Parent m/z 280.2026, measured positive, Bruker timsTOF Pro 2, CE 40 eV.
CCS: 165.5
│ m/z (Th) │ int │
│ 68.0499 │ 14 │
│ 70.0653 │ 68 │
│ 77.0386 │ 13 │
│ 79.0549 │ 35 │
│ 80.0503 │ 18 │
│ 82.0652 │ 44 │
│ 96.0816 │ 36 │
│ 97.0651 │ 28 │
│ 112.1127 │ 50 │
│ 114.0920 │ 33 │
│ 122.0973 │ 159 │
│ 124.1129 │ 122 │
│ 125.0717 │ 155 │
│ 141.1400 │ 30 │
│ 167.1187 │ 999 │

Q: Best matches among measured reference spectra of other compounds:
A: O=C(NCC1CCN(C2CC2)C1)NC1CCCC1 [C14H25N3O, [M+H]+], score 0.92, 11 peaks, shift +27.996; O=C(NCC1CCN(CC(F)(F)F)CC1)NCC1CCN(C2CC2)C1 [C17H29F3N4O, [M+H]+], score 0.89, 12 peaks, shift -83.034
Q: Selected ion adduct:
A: [M+H]+
Q: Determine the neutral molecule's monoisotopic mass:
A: 279.1947
Q: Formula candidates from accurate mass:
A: C12H26FN3O3 (-1.8 ppm), C15H25N3O2 (+2.3 ppm), C13H30NO3P (-3.6 ppm), C8H22FN9O (+7.8 ppm); 8 CHNOPSFCl formulas within 10 ppm
Q: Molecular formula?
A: C15H25N3O2
Q: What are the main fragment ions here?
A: 167.1187 C9H15N2O+, 125.0717 C6H9N2O+, 124.1129 C8H14N+, 122.0973 C8H12N+, 70.0653 C4H8N+
Q: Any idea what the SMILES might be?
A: O=C(NCC1CCN(C2CC2)C1)NC1CC2CCC1O2
